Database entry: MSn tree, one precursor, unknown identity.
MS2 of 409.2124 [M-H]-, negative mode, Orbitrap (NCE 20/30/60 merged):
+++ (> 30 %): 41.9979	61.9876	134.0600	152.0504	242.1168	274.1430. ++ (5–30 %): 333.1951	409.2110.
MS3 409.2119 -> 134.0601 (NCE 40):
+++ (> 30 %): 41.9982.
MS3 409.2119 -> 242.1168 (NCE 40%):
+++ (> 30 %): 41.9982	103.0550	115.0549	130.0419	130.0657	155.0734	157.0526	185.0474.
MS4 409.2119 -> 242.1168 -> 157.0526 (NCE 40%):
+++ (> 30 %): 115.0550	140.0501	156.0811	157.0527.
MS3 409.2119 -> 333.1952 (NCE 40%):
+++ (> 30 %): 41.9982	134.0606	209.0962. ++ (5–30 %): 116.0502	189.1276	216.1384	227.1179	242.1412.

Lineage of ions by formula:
C24H29N2O4- -(C9H13NO2)-> C15H16NO2- -(C5H9O)-> C10H7NO-
C24H29N2O4- -(C2H4O3)-> C22H25N2O-
Question: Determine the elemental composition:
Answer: C24H30N2O4
Question: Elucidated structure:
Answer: COC(=O)C(CC(C)C)NC(=O)C(Cc1ccccc1)NC(=O)c1ccc(C)cc1
